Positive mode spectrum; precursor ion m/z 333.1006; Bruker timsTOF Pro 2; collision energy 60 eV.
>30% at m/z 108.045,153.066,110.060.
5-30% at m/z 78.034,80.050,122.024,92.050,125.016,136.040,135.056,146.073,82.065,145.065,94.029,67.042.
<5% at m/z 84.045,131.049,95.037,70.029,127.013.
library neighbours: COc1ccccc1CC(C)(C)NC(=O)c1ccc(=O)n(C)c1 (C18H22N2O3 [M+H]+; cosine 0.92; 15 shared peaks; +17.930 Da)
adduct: [M+H]+
neutral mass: 332.0928
candidate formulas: C10H16F4N4O2S (+0.9 ppm), C18H12F4N2 (-1.0 ppm), C17H17ClN2O3 (+1.7 ppm), C8H22ClN6O2PS (-5.4 ppm), C12H23ClF2N2S2 (-7.8 ppm); 83 CHNOPSFCl formulas within 10 ppm
formula: C17H17ClN2O3
smiles: Cn1cc(C(=O)NC2CCCOc3cc(Cl)ccc32)ccc1=O
